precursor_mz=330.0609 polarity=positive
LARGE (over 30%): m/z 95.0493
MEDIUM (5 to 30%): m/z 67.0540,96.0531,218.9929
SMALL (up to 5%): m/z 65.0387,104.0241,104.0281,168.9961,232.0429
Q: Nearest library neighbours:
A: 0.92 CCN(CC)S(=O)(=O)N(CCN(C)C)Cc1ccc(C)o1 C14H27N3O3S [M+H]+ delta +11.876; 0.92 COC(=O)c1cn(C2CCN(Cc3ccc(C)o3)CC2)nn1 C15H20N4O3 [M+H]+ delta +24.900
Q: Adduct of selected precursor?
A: [M+H-CH3OH]+
Q: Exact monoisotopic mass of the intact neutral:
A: 361.0796
Q: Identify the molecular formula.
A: C15H17F2NO5S
Q: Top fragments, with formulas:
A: 232.0429 C12H10NO2S+; 218.9929 C8H5F2O3S+; 95.0493 C6H7O+; 67.0540 C5H7+
Q: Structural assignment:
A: COC(=O)C1CCCC1NC(=O)c1ccc(S(=O)(=O)C(F)F)cc1
Q: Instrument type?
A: Bruker timsTOF Pro 2
Q: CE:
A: 40 eV
Q: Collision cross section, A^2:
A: 174.9
